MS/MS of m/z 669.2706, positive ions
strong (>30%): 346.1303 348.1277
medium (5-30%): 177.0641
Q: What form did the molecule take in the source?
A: [2M+Na]+
Q: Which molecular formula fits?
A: C16H22ClN3O2
Q: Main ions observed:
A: 177.0641 C7H10N2NaO2+
Q: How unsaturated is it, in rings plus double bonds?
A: 7
Q: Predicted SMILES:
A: CC(c1cccc(Cl)c1)N(C)C(=O)NCC(=O)N1CCCC1
Q: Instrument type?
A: Bruker timsTOF Pro 2
Q: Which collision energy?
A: 40 eV
Q: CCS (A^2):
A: 251.2
